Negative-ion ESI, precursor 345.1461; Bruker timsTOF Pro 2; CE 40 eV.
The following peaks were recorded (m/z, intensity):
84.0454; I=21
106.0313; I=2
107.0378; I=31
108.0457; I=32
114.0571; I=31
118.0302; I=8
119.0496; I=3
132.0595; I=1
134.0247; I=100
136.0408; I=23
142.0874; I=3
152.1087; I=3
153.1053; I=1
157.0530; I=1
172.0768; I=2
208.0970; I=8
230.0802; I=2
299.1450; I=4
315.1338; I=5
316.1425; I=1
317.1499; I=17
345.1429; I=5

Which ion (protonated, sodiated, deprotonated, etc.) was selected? [M-H]-
Deduce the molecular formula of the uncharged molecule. C18H22N2O5
In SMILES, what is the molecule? O=C(Nc1ccc2c(c1)OCO2)C1CCN(C(=O)C2CCCO2)CC1
Proposed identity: N-(1,3-dioxaindan-5-yl)-1-(oxolane-2-carbonyl)piperidine-4-carboxamide
